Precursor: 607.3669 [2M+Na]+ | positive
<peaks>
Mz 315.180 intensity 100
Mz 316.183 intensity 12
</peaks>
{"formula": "C15H24N4O2", "fragments": "315.180 C15H24N4NaO2+", "instrument": "Bruker timsTOF Pro 2", "collision_energy": "20 eV", "ccs": "256.4"}
